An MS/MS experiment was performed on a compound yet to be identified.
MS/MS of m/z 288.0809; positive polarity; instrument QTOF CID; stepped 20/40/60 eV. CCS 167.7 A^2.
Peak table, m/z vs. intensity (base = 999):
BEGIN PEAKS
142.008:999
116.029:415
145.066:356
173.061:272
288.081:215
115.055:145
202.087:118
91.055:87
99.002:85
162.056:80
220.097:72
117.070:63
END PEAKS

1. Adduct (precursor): [M+H]+
2. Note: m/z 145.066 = C10H9O+
3. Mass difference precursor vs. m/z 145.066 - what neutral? C4H5N3OS
4. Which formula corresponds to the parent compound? C14H13N3O2S
5. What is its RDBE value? 10
6. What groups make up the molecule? amide; benzene ring; furan
7. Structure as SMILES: Cc1ccc2occ(CC(=O)Nc3nnc(C)s3)c2c1
